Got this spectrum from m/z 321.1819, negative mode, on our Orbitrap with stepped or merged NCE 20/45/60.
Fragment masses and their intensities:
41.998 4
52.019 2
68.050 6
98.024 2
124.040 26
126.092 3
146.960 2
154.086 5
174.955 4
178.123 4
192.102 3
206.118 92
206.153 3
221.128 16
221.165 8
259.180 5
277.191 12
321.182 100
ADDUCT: [M-H]-
FORMULA: C17H26N2O4
GROUPS: carboxylic acid; lactam; piperazine; pyrrolidine
SMILES: CCCC(C(=O)O)N1C(=O)C2CC3CCCCC3N2C(=O)C1C
NAME: Perindoprilat Lactam A
